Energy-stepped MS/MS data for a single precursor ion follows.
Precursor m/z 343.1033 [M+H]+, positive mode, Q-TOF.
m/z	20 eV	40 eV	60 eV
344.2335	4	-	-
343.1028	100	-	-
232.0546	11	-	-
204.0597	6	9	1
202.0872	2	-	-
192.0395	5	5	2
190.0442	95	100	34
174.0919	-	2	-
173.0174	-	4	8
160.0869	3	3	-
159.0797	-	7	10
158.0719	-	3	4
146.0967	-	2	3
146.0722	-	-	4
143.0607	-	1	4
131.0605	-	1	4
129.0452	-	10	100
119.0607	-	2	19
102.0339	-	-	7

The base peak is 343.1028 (C17H16FN4OS+) when the collision energy is low and 129.0452 (C8H5N2+) when it is high.
FRAGMENTS	232.0546 C11H10N3OS+, 129.0452 C8H5N2+
FORMULA	C17H15FN4OS
SMILES	Nc1nc(CSCC(=O)Nc2cccc(F)c2)nc2ccccc12
